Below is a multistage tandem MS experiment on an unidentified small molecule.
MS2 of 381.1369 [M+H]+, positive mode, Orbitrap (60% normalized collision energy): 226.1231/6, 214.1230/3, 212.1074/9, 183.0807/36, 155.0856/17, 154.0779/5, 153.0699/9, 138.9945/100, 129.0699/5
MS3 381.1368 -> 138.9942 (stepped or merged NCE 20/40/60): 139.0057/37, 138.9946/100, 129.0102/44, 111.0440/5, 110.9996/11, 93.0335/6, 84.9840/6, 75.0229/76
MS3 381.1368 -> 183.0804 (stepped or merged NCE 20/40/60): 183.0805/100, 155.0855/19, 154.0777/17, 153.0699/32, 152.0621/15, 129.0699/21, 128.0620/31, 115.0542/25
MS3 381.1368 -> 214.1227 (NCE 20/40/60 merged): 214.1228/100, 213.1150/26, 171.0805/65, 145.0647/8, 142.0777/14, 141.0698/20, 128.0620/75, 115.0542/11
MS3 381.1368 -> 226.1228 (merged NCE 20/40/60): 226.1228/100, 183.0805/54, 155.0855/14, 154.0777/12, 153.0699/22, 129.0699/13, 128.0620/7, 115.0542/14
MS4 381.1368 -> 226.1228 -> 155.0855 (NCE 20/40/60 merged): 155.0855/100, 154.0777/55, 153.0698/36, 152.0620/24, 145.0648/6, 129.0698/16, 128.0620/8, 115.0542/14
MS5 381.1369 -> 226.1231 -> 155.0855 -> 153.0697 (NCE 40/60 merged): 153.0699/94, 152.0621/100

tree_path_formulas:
C22H22ClN2O2+ -(C15H18N2O)-> C7H4ClO+
C22H22ClN2O2+ -(C9H11ClN2O)-> C13H11O+
C22H22ClN2O2+ -(C8H6ClNO)-> C14H16NO+
C22H22ClN2O2+ -(C7H6ClNO)-> C15H16NO+ -(C3H5NO)-> C12H11+ -(H2)-> C12H9+
{"formula": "C22H21ClN2O2", "smiles": "O=C(c1ccc(Cl)cc1)N1CCC(=Cc2ccc(C3=NCCO3)cc2)CC1"}
